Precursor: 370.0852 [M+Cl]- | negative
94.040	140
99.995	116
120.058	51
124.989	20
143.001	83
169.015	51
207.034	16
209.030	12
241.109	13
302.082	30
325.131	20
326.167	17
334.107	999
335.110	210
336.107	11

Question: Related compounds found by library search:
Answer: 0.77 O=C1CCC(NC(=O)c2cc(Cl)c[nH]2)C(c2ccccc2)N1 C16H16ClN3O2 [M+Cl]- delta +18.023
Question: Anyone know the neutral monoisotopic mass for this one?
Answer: 335.1149
Question: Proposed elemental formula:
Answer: C15H18ClN5O2
Question: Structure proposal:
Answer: COC1CC(CNC(=O)c2cc(Cl)c[nH]2)N(c2ccncn2)C1
Question: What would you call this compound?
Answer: 4-chloro-N-{[(2R,4R)-4-methoxy-1-(pyrimidin-4-yl)pyrrolidin-2-yl]methyl}-1H-pyrrole-2-carboxamide
Question: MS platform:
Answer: Bruker timsTOF Pro 2
Question: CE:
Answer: stepped 20/40/60 eV
Question: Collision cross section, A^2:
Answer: 184.8
